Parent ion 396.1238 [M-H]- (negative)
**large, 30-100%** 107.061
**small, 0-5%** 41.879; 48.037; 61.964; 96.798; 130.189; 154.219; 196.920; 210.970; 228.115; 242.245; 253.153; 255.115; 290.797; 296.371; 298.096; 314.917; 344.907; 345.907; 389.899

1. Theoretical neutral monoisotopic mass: 397.1306
2. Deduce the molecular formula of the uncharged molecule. C20H20ClN5O2
3. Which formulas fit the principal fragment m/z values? 107.061 C6H7N2-
4. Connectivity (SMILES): Cc1cc(NC(=O)N2CCCC(c3nc(-c4ccc(Cl)cc4)no3)C2)ccn1
5. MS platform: Bruker timsTOF Pro 2
6. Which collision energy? 60 eV
7. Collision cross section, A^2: 211.9
